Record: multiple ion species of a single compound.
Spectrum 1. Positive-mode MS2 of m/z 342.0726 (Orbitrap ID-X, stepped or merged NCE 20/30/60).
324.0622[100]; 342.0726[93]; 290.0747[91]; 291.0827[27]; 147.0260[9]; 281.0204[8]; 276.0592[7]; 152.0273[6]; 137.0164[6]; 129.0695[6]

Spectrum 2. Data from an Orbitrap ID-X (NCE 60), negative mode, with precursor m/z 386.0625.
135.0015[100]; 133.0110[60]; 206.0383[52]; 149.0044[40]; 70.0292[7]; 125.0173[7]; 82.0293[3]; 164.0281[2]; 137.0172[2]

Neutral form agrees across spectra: 341.0653 from 342.0726 as [M+H]+; 341.0643 from 386.0625 as [M+HCOO]-.
{"formula": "C17H15N3OS2", "fragments": "from the [M+HCOO]- precursor, 206.0383 C9H8N3OS-; 149.0044 C6H3N3S-; 135.0015 C6H3N2S-; 133.0110 C8H5S-; 70.0292 C3H4NO-", "smiles": "CC(O)(CNc1nc2cnccc2s1)c1cc2ccccc2s1"}
